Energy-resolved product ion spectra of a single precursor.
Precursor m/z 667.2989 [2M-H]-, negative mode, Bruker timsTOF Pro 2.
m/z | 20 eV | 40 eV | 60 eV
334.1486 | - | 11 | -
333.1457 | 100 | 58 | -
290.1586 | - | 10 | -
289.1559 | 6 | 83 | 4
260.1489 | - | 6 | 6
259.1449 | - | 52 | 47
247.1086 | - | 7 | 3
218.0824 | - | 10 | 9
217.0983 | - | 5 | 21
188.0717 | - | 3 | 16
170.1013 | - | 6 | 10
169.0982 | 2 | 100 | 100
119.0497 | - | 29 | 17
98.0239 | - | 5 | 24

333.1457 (C17H21N2O5-) dominates at low energy and 169.0982 (C8H13N2O2-) at high energy.
fragments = 333.1457 C17H21N2O5-; 289.1559 C16H21N2O3-; 259.1449 C15H19N2O2-; 217.0983 C12H13N2O2-; 188.0717 C11H10NO2-; 169.0982 C8H13N2O2-; 119.0497 C8H7O-; 98.0239 C4H4NO2-
formula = C17H22N2O5
smiles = N(Cc1ccc(OC)c(C(=O)O)c1)C(=O)C1CC(=O)N(C(C)C)C1
